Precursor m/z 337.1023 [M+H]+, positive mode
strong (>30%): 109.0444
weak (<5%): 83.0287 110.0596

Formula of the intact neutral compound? C16H17FN2O3S
Product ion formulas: 110.0596 C6H8NO+; 109.0444 C7H6F+
Any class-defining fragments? 109.0444 = fluorobenzyl
Annotated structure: Cc1cc(OC2CN(S(=O)(=O)Cc3ccc(F)cc3)C2)ccn1
Instrument: Orbitrap ID-X
Which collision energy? NCE 60%
